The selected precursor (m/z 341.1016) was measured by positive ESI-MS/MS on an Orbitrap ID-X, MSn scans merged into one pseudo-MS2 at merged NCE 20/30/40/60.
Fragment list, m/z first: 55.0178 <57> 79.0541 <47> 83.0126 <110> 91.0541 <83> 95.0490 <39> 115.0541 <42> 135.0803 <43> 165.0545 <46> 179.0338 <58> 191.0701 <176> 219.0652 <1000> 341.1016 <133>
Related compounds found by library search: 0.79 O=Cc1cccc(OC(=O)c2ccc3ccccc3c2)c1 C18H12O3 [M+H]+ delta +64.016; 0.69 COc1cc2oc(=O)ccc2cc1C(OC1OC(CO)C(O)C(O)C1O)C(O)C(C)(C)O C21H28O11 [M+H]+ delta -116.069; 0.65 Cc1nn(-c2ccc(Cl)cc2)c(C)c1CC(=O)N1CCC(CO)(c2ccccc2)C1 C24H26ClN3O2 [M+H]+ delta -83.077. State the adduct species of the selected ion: [M+H]+. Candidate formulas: C19H16O6 (-1.1 ppm), C12H19ClF2N4OS (+2.1 ppm), C14H19F3O4S (-3.8 ppm); 46 CHNOPSFCl formulas within 5 ppm. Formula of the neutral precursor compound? C19H16O6. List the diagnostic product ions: 91.0541 = benzyl/tropylium. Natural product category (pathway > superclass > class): Polyketides; Chromanes; Chromones. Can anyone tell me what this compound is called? Methylophiopogonone A. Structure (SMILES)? Cc1c(O)c(C)c2occ(Cc3ccc4c(c3)OCO4)c(=O)c2c1O.
